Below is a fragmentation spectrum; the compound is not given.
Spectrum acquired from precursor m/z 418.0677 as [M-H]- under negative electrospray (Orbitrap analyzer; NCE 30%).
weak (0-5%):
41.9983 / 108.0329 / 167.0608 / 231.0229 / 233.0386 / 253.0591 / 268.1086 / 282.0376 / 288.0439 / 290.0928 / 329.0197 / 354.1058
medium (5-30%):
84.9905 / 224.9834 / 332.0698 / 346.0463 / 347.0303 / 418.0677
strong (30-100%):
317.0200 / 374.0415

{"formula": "C16H16F3N3O5S", "smiles": "CC(O)CNC(=O)c1ncc(S(=O)(=O)c2ccc(OC(F)(F)F)cc2)cc1N"}
